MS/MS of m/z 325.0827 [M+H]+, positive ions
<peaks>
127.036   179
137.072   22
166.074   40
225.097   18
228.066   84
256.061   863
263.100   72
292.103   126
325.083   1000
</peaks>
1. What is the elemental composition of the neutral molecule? C15H14F2N2O2S
2. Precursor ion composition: C15H15F2N2O2S+
3. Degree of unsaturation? 9
4. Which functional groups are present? lactam; thioether; benzene ring; aryl fluoride
5. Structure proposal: O=C1C(Sc2ncco2)CCCN1Cc1ccc(F)cc1F
6. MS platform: Bruker timsTOF Pro 2
7. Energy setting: 20 eV
